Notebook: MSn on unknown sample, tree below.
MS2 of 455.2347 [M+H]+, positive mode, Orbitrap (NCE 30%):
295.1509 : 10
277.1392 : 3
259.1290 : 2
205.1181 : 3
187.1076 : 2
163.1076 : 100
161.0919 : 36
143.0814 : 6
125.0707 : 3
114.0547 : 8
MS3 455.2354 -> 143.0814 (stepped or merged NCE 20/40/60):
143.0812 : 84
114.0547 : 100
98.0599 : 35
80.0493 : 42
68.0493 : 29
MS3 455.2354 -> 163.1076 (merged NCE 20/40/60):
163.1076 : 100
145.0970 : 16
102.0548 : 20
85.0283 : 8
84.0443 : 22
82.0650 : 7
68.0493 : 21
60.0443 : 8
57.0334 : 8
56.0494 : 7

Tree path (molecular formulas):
C17H35N4O10+ -(C11H24N2O8)-> C6H11N2O2+
C17H35N4O10+ -(C11H20N2O7)-> C6H15N2O3+
Based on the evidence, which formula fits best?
C17H34N4O10
Biosynthesis-based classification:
Carbohydrates > Polyols
Suggested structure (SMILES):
NCC1OC(OC2C(N)CC(N)C(O)C2OC2OC(CO)C(O)C2O)C(N)C(O)C1O
Name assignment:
ribostamycin
